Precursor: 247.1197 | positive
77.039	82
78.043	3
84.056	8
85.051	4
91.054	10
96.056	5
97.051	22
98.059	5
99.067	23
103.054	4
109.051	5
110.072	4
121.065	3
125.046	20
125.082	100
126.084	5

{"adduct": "[M+H]+", "candidate_formulas": "C7H17F3N4S (-0.7 ppm), C12H14N4O2 (+3.0 ppm), C6H16F2N4O4 (-6.2 ppm), C7H14F4N4O (+8.3 ppm); 11 CHNOPSFCl formulas within 10 ppm", "formula": "C12H14N4O2", "fragments": "125.082 C5H9N4+; 125.046 C4H5N4O+; 109.051 C4H5N4+; 99.067 C3H7N4+; 97.051 C3H5N4+; 91.054 C7H7+; 84.056 C3H6N3+; 77.039 C6H5+", "smiles": "CC(Oc1ccccc1)C(=O)Nc1nncn1C", "instrument": "Bruker timsTOF Pro 2", "collision_energy": "60 eV"}
